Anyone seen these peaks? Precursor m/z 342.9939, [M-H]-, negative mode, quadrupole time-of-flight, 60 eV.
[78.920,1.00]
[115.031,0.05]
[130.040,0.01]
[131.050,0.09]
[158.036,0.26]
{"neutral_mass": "344.0021", "formula": "C13H9BrN6O", "diagnostic_ions": "78.920 = bromide", "smiles": "O=C(Nc1ccc(-n2cnnn2)cc1)c1cncc(Br)c1", "name": "5-bromo-N-[4-(1H-1,2,3,4-tetrazol-1-yl)phenyl]pyridine-3-carboxamide"}
